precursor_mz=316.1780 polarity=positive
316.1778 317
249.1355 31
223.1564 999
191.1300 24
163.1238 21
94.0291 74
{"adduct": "[M+H]+", "candidate_formulas": "C14H26N3O3P (-1.4 ppm), C16H21N5O2 (+3.8 ppm), C13H27F2NO3S (+8.7 ppm), C21H21N3 (-9.0 ppm); 22 CHNOPSFCl formulas within 10 ppm", "formula": "C16H21N5O2", "smiles": "COCc1n[nH]c(C2CN(C(=O)c3cc[nH]c3)CC2C2CC2)n1", "instrument": "Bruker timsTOF Pro 2", "collision_energy": "20 eV", "ccs": "175.8"}
